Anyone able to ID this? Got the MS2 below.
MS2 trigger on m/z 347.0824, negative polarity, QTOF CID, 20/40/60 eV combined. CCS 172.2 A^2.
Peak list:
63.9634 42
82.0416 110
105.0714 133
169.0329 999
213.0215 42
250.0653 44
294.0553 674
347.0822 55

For [M-H]- the neutral molecule weighs 347.0824 + 1.0073 = 348.0897.
Of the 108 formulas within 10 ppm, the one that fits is C15H16N4O4S (+1.3 ppm, RDBE 10).
Explained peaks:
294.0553 C12H12N3O4S-, loss of C3H3N
250.0653 C11H12N3O2S-, loss of C4H3NO2
169.0329 C8H9O2S-, loss of C7H6N4O2
105.0714 C8H9-, loss of C7H6N4O4S
82.0416 C3H4N3-, loss of C12H11NO4S
So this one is 5-{[1-(2-cyanoethyl)-1H-pyrazol-3-yl]sulfamoyl}-2-ethylbenzoic acid, C15H16N4O4S, with SMILES CCc1ccc(S(=O)(=O)Nc2ccn(CCC#N)n2)cc1C(=O)O.
